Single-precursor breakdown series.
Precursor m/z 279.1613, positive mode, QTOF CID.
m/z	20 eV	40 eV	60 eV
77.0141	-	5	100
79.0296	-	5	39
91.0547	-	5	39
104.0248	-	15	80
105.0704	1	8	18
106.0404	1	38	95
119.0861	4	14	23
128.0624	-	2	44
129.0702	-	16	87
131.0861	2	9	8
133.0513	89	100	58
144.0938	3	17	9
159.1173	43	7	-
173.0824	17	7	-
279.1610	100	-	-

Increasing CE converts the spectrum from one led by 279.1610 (C17H19N4+) to one led by 77.0141 (C4HN2+).
How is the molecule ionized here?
[M+H]+
Which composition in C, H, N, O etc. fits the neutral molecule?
C17H18N4
Translate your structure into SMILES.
Cc1ccc(C2CCN(c3cnc(C#N)cn3)C2)c(C)c1
